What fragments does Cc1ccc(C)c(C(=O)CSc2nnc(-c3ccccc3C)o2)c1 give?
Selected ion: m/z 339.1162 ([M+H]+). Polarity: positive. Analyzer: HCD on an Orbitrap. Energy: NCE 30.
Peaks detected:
116.0492 = 0.119 / 117.0571 = 0.077 / 117.0695 = 0.026 C9H9+ / 118.0648 = 0.041
119.0489 = 0.065 C8H7O+ / 119.0853 = 0.034 C9H11+ / 133.0646 = 0.302 C9H9O+ / 134.0598 = 0.044
147.0803 = 0.154 C10H11O+ / 151.0574 = 0.092 C9H11S+ / 159.0552 = 1.000 C9H7N2O+ / 170.0271 = 0.025
173.0711 = 0.029 / 179.0526 = 0.032 C10H11OS+ / 339.1167 = 0.063 C19H19N2O2S+
